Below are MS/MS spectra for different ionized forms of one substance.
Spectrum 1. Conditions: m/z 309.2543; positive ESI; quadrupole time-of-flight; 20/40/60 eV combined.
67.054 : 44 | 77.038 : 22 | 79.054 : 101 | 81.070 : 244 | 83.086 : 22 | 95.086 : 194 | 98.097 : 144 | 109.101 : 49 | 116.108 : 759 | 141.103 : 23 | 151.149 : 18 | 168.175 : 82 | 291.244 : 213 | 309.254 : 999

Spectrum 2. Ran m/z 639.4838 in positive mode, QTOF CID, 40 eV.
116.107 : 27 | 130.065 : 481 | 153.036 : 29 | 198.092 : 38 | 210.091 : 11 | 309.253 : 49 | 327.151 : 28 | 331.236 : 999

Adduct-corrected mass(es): 308.2470 from 309.2543 as [M+H]+, 308.2473 from 639.4838 as [2M+Na]+.
Formula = C18H32N2O2
Fragments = from the [2M+Na]+ precursor, 331.236 C18H32N2NaO2+
Smiles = O=C(NCCC1CC(O)C1)NC1CCC2(CCCCC2)CC1
